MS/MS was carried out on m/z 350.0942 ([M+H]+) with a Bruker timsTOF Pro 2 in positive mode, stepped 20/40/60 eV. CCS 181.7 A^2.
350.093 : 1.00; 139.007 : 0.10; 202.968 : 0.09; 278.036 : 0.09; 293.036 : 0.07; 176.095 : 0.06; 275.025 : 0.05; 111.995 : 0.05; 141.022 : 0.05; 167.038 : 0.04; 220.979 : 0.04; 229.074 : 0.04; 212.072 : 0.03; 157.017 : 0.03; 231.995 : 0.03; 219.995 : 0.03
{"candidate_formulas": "C13H20ClN3O4S (+1.8 ppm), C12H23ClF2NO2PS (+7.3 ppm), C16H16FN3O3S (-7.8 ppm), C8H18ClF2N7O2S (-8.6 ppm); 103 CHNOPSFCl formulas within 10 ppm", "formula": "C13H20ClN3O4S", "precursor_ion": "C13H21ClN3O4S+", "fragments": "278.036 C9H13ClN3O3S+, 275.025 C10H12ClN2O3S+, 231.995 C7H7ClN3O2S+, 202.968 C6H4ClN2O2S+, 111.995 C5H3ClN+", "smiles": "O=S(=O)(NCC1CCOC1)c1cnc(NCCCO)c(Cl)c1"}
